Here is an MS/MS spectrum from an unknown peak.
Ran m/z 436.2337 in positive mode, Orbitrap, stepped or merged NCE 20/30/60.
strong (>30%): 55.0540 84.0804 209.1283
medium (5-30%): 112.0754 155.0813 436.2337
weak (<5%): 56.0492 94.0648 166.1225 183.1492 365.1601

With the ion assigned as [M+H]+, the free molecule has mass 436.2337 - 1.0073 = 435.2264.
46 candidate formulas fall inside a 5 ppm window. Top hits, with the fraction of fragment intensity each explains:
C16H33N7O5S +0.1 ppm, 100%
C19H30ClN9O +0.5 ppm, 100%
C18H30N9O2P +1.0 ppm, 100%
C24H29N5O3 -1.4 ppm, 100%
C19H29F4N5O2 +1.6 ppm, 100%
Candidate C24H29N5O3 preferred (-1.4 ppm, RDBE 13); candidates such as C16H33N7O5S achieve the same coverage only with more heteroatom kinds.
Assign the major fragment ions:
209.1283 C11H17N2O2+, loss of C13H13N3O
183.1492 C10H19N2O+, loss of C14H11N3O2
166.1225 C10H16NO+, loss of C14H14N4O2
155.0813 C7H11N2O2+, loss of C17H19N3O
112.0754 C6H10NO+, loss of C18H20N4O2
84.0804 C5H10N+, loss of C19H20N4O3; tetrahydropyridinium (piperidine type)
56.0492 C3H6N+, loss of C21H24N4O3
55.0540 C4H7+, loss of C20H23N5O3
Solution: N3-(CYCLOPROPYLMETHYL)-N1-{4-[(PHENYLCARBAMOYL)AMINO]PHENYL}PIPERIDINE-1,3-DICARBOXAMIDE (C24H29N5O3), SMILES O=C(Nc1ccccc1)Nc1ccc(NC(=O)N2CCCC(C(=O)NCC3CC3)C2)cc1.
